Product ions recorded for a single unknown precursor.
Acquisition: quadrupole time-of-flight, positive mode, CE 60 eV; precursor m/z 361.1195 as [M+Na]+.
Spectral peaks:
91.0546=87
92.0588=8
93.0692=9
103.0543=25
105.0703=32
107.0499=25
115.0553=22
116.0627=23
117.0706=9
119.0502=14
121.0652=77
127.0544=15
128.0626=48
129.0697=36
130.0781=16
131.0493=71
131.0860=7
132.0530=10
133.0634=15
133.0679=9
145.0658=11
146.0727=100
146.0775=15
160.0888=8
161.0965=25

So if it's [M+Na]+, the molecule itself is 361.1195 - 22.9892 = 338.1303 Da.
formula_candidates=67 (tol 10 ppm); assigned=C16H22N2O4S; error=+0.7 ppm; rdbe=7
Main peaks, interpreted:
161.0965 C11H13O+, loss of C5H9N2NaO3S
146.0727 C10H10O+, loss of C6H12N2NaO3S
131.0493 C9H7O+, loss of C7H15N2NaO3S
129.0697 C10H9+, loss of C6H13N2NaO4S
121.0652 C8H9O+, loss of C8H13N2NaO3S
107.0499 C7H7O+, loss of C9H15N2NaO3S
105.0703 C8H9+, loss of C8H13N2NaO4S
103.0543 C8H7+, loss of C8H15N2NaO4S
91.0546 C7H7+, loss of C9H15N2NaO4S; benzyl/tropylium
Substructure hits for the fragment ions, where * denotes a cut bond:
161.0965 *C(c1ccc(OC)cc1)C1CC1
146.0727 *Oc1ccc(C(*)C2CC2)cc1
129.0697 *c1ccc(C(*)C2CC2)cc1
121.0652 *C(*)c1ccc(OC)cc1
All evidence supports C16H22N2O4S with the connectivity COc1ccc(C(NC(=O)CN2CCCS2(=O)=O)C2CC2)cc1.
